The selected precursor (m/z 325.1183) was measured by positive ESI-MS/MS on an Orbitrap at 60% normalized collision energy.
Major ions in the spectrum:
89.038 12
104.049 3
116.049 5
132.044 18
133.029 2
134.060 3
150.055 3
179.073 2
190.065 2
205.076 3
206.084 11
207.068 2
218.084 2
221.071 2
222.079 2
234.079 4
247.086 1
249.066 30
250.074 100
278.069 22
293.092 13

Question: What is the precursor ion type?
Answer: [M+H]+
Question: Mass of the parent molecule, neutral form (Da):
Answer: 324.1110
Question: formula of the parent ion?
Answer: C18H17N2O4+
Question: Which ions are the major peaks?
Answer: 293.092 C17H13N2O3+; 278.069 C16H10N2O3+; 250.074 C15H10N2O2+; 249.066 C15H9N2O2+; 89.038 C7H5+
Question: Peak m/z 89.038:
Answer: C7H5+
Question: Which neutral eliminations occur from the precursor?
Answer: CH4O (methanol) to 293.092
Question: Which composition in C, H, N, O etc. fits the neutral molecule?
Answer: C18H16N2O4
Question: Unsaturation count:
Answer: 12
Question: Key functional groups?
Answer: ester; phenol; methoxy; benzene ring; imidazole
Question: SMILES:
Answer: COC(=O)c1ncn(-c2ccc(OC)cc2)c1-c1ccccc1O
